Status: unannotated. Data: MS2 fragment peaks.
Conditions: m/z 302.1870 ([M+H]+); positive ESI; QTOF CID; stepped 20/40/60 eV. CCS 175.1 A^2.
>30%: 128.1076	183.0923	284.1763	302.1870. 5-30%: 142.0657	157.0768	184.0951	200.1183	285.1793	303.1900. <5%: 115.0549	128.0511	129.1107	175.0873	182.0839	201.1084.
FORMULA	C17H23N3O2
GROUPS	amide, alcohol, aniline nitrogen, benzene ring, pyridine
SMILES	CC(C)(C)C(=O)NCCNc1nc2ccccc2cc1CO
